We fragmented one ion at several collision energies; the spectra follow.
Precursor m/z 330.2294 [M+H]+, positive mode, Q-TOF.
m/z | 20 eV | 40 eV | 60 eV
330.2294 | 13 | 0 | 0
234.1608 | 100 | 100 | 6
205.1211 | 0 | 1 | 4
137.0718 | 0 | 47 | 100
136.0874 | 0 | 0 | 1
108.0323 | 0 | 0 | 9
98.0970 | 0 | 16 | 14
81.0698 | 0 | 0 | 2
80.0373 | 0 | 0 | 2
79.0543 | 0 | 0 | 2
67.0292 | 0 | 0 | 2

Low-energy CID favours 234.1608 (C13H20N3O+), whereas high-energy CID favours 137.0718 (C7H9N2O+).
1. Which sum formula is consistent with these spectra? C18H27N5O
2. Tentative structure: CCCc1cc(C(=O)N2CCCCC2Cn2nc(C)cc2C)[nH]n1
